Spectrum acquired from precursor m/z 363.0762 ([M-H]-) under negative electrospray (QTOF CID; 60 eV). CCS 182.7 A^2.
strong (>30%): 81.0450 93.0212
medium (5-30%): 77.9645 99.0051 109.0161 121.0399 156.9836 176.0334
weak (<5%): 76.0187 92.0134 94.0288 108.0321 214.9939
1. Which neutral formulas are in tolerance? C9H14F5N6O2P (-0.3 ppm), C14H21Cl2F3O3 (+4.1 ppm), C13H15F3N4O3S (+4.9 ppm), C11H24O9S2 (-7.4 ppm), C11H22Cl2N2O7 (+8.4 ppm); 139 CHNOPSFCl formulas within 10 ppm
2. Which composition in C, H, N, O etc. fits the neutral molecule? C13H15F3N4O3S
3. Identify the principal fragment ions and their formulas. 176.0334 C7H5F3NO-; 94.0288 C5H4NO-; 81.0450 C4H5N2-; 77.9645 NO2S-; 76.0187 C5H2N-
4. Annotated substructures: sulfonamide; pyridine; pyrazole; trifluoromethyl
5. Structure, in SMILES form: Cc1cnn(CCNS(=O)(=O)c2ccc(OCC(F)(F)F)nc2)c1
